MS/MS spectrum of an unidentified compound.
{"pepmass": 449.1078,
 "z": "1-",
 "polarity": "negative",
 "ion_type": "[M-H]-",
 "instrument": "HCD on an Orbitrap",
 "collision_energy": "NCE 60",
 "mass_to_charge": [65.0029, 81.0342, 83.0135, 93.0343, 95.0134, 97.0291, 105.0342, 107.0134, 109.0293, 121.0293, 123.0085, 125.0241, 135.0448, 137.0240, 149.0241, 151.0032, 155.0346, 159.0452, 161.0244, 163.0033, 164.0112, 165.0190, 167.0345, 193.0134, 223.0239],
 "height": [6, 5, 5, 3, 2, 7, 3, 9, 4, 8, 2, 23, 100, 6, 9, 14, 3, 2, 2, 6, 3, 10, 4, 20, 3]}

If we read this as [M-H]-, the neutral should be 449.1078 + 1.0073 = 450.1151 Da.
A 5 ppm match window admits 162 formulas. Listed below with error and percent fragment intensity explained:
C20H17F3N4O5 -0.1 ppm, 100%
C18H14N10O5 +0.5 ppm, 100%
C21H22O11 -2.5 ppm, 100%
Candidate C21H22O11 preferred (-2.5 ppm, RDBE 11); candidates such as C18H14N10O5 achieve the same coverage only with more heteroatom kinds.
Fragment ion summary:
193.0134 C9H5O5-, loss of C12H16O6
165.0190 C8H5O4-, loss of C13H16O7
151.0032 C7H3O4-, loss of C14H18O7
149.0241 C8H5O3-, loss of C13H16O8
135.0448 C8H7O2-, loss of C13H14O9
125.0241 C6H5O3-, loss of C15H16O8
121.0293 C7H5O2-, loss of C14H16O9
107.0134 C6H3O2-, loss of C15H18O9
97.0291 C5H5O2-, loss of C16H16O9
Explained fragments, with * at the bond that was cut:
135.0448 *CC(*)c1ccc(O)c(O)c1
121.0293 *C(*)c1ccc(O)c(O)c1
107.0134 *c1ccc(O)c(O)c1
Biosynthetic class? Shikimates and Phenylpropanoids / Flavonoids
Note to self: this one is O=C1CC(c2ccc(O)c(O)c2)Oc2cc(O)c(C3OC(CO)C(O)C(O)C3O)c(O)c21, C21H22O11.
